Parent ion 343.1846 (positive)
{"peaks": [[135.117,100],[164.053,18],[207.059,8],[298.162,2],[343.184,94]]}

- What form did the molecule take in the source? [M+H]+
- Formulas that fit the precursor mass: C20H26N2OS (+2.2 ppm), C12H22F4N6O (-5.3 ppm), C17H24F2N2O3 (+5.3 ppm), C13H31N2O4PS (+9.1 ppm), C19H25F3O2 (-9.8 ppm); 46 CHNOPSFCl formulas within 10 ppm
- Best-fit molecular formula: C20H26N2OS
- Precursor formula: C20H27N2OS+
- Write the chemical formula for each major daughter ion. 207.059 C10H11N2OS+; 164.053 C9H10NS+; 135.117 C10H15+
- Product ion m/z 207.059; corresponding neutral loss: C10H16
- Which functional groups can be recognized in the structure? amide; aniline nitrogen; thioether; benzene ring
- Elucidated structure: O=C(CN1CCSc2ccccc21)NC12CC3CC(CC(C3)C1)C2
- Instrument: Bruker timsTOF Pro 2
- Which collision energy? 20 eV
- Collision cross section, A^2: 189.3
